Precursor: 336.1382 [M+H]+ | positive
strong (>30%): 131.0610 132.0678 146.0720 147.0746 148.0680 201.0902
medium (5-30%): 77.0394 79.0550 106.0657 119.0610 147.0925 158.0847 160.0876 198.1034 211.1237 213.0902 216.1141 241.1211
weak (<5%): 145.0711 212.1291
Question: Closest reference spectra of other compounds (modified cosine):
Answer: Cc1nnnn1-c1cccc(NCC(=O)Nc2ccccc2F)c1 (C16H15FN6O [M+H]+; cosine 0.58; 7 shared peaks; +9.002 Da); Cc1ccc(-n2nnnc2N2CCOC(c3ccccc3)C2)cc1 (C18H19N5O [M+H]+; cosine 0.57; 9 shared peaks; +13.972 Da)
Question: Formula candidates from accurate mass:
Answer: C16H21N3O3S (+1.7 ppm), C13H19F2N3O5 (+4.9 ppm), C9H22FN3O9 (-9.2 ppm), C12H17N9OS (+9.7 ppm), C13H22F5NOS (-9.9 ppm); 59 CHNOPSFCl formulas within 10 ppm
Question: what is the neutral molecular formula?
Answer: C16H21N3O3S
Question: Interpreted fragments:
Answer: 146.0720 C8H8N3+; 132.0678 C8H8N2+; 131.0610 C8H7N2+
Question: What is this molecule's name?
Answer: 4-(5-{[1-(methanesulfonylmethyl)cyclopropyl]methyl}-1,2,4-oxadiazol-3-yl)-N,N-dimethylaniline
Question: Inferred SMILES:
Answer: CN(C)c1ccc(-c2noc(CC3(CS(C)(=O)=O)CC3)n2)cc1
Question: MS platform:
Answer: Bruker timsTOF Pro 2
Question: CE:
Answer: 60 eV
Question: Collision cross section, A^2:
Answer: 190.4
